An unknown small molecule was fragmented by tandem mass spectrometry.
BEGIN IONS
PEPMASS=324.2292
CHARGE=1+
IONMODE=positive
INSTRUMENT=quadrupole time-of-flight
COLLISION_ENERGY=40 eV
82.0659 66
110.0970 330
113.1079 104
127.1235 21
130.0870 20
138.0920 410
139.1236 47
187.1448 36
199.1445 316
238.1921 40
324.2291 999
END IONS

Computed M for [M+H]+: 324.2292 - 1.0073 = 323.2219
Within 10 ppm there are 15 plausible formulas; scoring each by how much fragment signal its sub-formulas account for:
C17H29N3O3 +3.2 ppm, 77%
C10H26FN9O2 +8.0 ppm, 48%
C22H29NO -9.3 ppm, 58%
No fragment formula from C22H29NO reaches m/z 113.1079, yet C17H29N3O3 explains it as C6H13N2+.
With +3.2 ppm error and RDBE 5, C17H29N3O3 fits the fragments better than the alternatives.
Fragment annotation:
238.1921 C13H24N3O+, loss of C4H6O2
199.1445 C10H19N2O2+, loss of C7H11NO
187.1448 C9H19N2O2+, loss of C8H11NO
139.1236 C8H15N2+, loss of C9H15NO3
138.0920 C8H12NO+, loss of C9H18N2O2
113.1079 C6H13N2+, loss of C11H17NO3
110.0970 C7H12N+, loss of C10H18N2O3
82.0659 C5H8N+, loss of C12H22N2O3
Bond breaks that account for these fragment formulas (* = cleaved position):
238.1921 *N1CCN(C(=O)C2CN3CCC2CC3)CC1C
187.1448 *N1CCN(C(=O)C(C)OC)C(C)C1
138.0920 *C(=O)C1CN2CCC1CC2
110.0970 *C1CN2CCC1CC2
Output: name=(2R)-1-[(2S)-4-{1-azabicyclo[2.2.2]octane-3-carbonyl}-2-methylpiperazin-1-yl]-2-methoxypropan-1-one; formula=C17H29N3O3; smiles=COC(C)C(=O)N1CCN(C(=O)C2CN3CCC2CC3)CC1C
